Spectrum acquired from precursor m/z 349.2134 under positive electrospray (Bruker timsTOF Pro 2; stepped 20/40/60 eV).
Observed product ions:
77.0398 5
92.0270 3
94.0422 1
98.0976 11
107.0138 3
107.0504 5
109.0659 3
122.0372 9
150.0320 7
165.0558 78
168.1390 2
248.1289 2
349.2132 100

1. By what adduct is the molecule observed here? [M+H]+
2. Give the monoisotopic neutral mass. 348.2049
3. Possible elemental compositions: C19H28N2O4 (+3.5 ppm), C14H28F4N2O3 (+7.2 ppm), C16H29F5O2 (-7.6 ppm), C16H30ClFN4O (-8.9 ppm); 30 CHNOPSFCl formulas within 10 ppm
4. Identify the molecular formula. C19H28N2O4
5. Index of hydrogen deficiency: 7
6. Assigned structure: COc1ccc(OC)cc1C(=O)NC1CCN(CC2CCOC2)CC1
